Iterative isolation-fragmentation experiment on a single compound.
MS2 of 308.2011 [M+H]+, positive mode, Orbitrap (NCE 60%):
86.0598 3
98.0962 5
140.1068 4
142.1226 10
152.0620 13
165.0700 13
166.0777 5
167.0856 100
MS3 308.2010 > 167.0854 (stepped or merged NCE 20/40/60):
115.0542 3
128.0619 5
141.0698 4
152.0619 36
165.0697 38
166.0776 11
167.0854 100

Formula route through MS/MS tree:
C21H26NO+ -(C8H15NO)-> C13H11+
Identify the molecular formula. C21H25NO
Q: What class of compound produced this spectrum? Diphenylmethanes
Molecule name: benztropine
Translate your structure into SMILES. CN1C2CCC1CC(OC(c1ccccc1)c1ccccc1)C2
